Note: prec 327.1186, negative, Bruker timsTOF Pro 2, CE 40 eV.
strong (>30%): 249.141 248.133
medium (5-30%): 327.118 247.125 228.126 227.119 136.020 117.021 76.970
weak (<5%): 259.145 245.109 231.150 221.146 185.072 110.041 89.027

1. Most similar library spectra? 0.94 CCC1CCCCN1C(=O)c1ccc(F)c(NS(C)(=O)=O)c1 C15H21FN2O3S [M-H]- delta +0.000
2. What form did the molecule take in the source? [M-H]-
3. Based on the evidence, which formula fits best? C15H21FN2O3S
4. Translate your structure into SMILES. CC1CCCN(C(=O)c2ccc(F)c(NS(C)(=O)=O)c2)CC1
5. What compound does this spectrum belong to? N-[2-fluoro-5-(4-methylazepane-1-carbonyl)phenyl]methanesulfonamide
